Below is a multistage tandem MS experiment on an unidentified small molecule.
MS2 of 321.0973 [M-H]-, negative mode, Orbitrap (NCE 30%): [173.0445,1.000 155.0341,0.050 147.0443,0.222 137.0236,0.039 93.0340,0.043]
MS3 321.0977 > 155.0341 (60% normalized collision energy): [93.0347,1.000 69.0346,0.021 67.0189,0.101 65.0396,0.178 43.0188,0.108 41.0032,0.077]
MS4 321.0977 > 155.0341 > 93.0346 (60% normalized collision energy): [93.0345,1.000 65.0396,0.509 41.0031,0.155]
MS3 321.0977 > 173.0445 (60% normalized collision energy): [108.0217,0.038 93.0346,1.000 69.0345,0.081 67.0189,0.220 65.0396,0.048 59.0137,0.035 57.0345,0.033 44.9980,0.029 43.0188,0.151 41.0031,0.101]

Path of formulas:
C16H17O7- -(C9H10O3)-> C7H7O4- -(CH2O3)-> C6H5O-
C16H17O7- -(C9H8O2)-> C7H9O5-
FORMULA: C16H18O7
NP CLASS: Shikimates and Phenylpropanoids / Phenylpropanoids (C6-C3)
SMILES: O=C(C=Cc1ccccc1)OC1C(O)CC(O)(C(=O)O)CC1O
NAME: 4-O-Cinnamoylquinic acid
